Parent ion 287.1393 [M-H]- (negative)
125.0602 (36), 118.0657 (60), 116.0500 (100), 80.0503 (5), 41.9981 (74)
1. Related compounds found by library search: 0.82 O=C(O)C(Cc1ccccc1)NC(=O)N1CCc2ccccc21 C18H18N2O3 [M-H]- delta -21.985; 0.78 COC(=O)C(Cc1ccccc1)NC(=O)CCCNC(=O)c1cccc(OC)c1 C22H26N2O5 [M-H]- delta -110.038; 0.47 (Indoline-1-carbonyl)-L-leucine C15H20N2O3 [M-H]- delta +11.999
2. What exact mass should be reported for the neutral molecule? 288.1474
3. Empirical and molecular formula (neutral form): C16H20N2O3
4. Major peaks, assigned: 118.0657 C8H8N-; 116.0500 C8H6N-; 41.9981 CNO-
5. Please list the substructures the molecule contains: carboxylic acid, urea, benzene ring
6. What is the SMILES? O=C(NC1(C(=O)O)CCCCC1)N1CCc2ccccc21
7. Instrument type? Orbitrap ID-X
8. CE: NCE 60%
